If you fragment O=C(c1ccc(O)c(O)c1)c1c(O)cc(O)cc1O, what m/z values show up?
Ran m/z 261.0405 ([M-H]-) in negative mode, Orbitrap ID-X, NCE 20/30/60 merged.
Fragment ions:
+++, >30%: 109.0289 [C6H5O2-], 151.0029 [C7H3O4-], 261.0393 [C13H9O6-] | ++, 5-30%: 63.0234 [C5H3-], 65.0027, 83.0132, 107.0132 [C6H3O2-] | +, <5%: 108.0211 [C6H4O2-], 169.0133
